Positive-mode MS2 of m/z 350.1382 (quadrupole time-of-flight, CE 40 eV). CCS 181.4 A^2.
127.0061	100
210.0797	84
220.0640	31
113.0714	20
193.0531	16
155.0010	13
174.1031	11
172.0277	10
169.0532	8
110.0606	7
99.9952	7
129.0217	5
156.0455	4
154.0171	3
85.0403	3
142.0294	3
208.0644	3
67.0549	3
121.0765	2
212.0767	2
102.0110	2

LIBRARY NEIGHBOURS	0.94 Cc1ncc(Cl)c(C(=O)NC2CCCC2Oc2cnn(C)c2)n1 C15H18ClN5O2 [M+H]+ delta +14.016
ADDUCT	[M+H]+
CANDIDATE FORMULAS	C16H20ClN5O2 (+1.1 ppm), C14H16FN7O3 (+3.0 ppm), C10H21F2N3O8 (+3.6 ppm), C12H18F3N7S (+3.6 ppm), C11H20ClF4N5O (+4.8 ppm); 68 CHNOPSFCl formulas within 10 ppm
FORMULA	C16H20ClN5O2
GROUPS	amide; pyrazole; pyrimidine; aryl chloride
SMILES	CCn1cc(OC2CCCC2NC(=O)c2nc(C)ncc2Cl)cn1
NAME	5-chloro-N-[(1S,2R)-2-[(1-ethyl-1H-pyrazol-4-yl)oxy]cyclopentyl]-2-methylpyrimidine-4-carboxamide
